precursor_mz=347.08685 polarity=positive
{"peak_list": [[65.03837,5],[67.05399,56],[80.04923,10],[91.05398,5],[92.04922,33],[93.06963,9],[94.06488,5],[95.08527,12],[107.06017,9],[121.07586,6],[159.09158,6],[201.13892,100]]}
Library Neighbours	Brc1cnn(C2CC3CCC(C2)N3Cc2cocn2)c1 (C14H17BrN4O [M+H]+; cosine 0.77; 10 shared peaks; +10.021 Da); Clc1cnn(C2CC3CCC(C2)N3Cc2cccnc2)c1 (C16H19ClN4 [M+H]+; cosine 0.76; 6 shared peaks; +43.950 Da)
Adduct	[M+H]+
Formula	C16H19BrN4
Smiles	Brc1cnn(C2CC3CCC(C2)N3Cc2ccncc2)c1
Instrument	Orbitrap ID-X
Collision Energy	60% (normalized)
